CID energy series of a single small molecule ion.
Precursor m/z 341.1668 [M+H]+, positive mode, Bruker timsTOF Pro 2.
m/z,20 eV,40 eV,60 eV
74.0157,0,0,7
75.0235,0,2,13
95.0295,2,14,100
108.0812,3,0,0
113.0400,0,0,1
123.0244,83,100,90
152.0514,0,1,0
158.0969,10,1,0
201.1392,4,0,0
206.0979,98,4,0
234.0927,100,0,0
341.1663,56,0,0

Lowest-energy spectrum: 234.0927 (C13H13FNO2+) on top. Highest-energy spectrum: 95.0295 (C6H4F+) on top.
{"fragments": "234.0927 C13H13FNO2+; 206.0979 C12H13FNO+; 123.0244 C7H4FO+; 95.0295 C6H4F+; 75.0235 C6H3+", "formula": "C20H21FN2O2", "smiles": "Cc1cccc(NC(=O)C2CCN(C(=O)c3ccc(F)cc3)CC2)c1"}
